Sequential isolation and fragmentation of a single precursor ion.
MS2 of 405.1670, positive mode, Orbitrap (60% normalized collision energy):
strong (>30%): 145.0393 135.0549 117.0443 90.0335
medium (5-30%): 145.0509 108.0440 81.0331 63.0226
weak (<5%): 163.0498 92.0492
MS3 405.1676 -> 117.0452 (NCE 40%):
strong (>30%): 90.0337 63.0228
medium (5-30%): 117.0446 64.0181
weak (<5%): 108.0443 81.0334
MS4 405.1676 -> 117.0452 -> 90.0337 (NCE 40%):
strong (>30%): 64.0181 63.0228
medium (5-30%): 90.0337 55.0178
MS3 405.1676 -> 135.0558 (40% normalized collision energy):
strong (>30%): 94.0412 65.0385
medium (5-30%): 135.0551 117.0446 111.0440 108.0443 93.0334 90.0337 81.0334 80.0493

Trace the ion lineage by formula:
C21H21N6O3+ -(C14H16N4O3)-> C7H5N2+ -(CHN)-> C6H4N+
C21H21N6O3+ -(C14H14N4O2)-> C7H7N2O+
ADDUCT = [M+H]+
FORMULA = C21H20N6O3
SMILES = O=C1COCC(CC2CN(C(=O)c3cccc(-n4cnnn4)c3)c3ccccc32)N1
